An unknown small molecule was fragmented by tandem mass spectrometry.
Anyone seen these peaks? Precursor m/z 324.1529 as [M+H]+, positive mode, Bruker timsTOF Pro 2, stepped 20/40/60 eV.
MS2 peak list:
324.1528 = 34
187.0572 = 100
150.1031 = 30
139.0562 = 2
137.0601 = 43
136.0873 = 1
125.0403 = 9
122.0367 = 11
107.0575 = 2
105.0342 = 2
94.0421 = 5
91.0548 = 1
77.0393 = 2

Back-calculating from [M+H]+, 324.1529 - 1.0073 yields a neutral mass of 323.1456 Da.
Elemental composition C16H19F2N3O2 (+3.4 ppm, RDBE 8), picked from 34 formulas within 10 ppm.
Fragment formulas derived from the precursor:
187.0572 C9H9F2O2+, loss of C7H11N3
150.1031 C8H12N3+, loss of C8H8F2O2
137.0601 C8H9O2+, loss of C8H11F2N3
125.0403 C7H6FO+, loss of C9H14FN3O
Candidate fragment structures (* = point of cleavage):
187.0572 *Cc1ccc(OC)c(OC(F)F)c1
150.1031 *CN(C)c1nc(C)cc(C)n1
137.0601 *Cc1ccc(OC)c(O*)c1
Structure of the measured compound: N-{[3-(difluoromethoxy)-4-methoxyphenyl]methyl}-N,4,6-trimethylpyrimidin-2-amine, C16H19F2N3O2, COc1ccc(CN(C)c2nc(C)cc(C)n2)cc1OC(F)F.
